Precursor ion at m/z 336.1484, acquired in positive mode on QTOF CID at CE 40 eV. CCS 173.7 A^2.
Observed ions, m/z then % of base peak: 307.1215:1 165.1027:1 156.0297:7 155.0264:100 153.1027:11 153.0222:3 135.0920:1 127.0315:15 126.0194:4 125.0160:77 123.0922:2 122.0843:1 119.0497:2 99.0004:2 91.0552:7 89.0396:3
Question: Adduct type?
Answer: [M+H]+
Question: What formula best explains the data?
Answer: C17H22ClN3O2
Question: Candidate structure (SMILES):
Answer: COc1cccc(Cl)c1CNCC1CCOC1c1ccnn1C
